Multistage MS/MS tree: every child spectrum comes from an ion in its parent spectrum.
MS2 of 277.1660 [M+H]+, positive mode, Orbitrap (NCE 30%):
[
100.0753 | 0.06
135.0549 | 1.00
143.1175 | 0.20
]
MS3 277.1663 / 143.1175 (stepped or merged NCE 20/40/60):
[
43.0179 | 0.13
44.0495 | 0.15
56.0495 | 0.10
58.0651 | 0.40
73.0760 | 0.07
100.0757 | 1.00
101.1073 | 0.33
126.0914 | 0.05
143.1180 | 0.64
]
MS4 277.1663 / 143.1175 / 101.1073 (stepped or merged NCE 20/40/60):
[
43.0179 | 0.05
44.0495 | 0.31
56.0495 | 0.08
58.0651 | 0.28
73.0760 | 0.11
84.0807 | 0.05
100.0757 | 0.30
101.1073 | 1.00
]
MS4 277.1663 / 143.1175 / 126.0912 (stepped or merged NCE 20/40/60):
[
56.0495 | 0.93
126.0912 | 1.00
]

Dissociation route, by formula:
C14H21N4O2+, minus C7H6N2O gives C7H15N2O+, minus C2H2O gives C5H13N2+
C14H21N4O2+, minus C7H6N2O gives C7H15N2O+, minus H3N gives C7H12NO+
Q: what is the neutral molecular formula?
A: C14H20N4O2
Q: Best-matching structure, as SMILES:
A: CC(=O)N1CCCN(C(=O)Nc2ccncc2C)CC1
